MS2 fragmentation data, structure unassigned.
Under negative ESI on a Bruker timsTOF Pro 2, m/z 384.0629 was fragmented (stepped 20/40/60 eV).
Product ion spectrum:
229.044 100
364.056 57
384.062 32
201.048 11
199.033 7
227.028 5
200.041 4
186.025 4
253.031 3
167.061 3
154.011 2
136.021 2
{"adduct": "[M-H]-", "neutral_mass": "385.0697", "precursor_ion": "C19H12F2N3O2S-", "fragments": "364.056 C19H11FN3O2S-; 229.044 C12H9N2OS-; 227.028 C12H7N2OS-; 186.025 C10H6N2S-", "neutral_losses": "FH (hydrogen fluoride) to 364.056", "formula": "C19H13F2N3O2S", "rdbe": "14", "groups": "amide, benzene ring, furan, thiophene, pyrimidine, aryl fluoride", "name": "N-(2,4-difluorophenyl)-2-(furan-2-yl)-4,5-dimethylthieno[2,3-d]pyrimidine-6-carboxamide", "smiles": "Cc1nc(-c2ccco2)nc2sc(C(=O)Nc3ccc(F)cc3F)c(C)c12"}
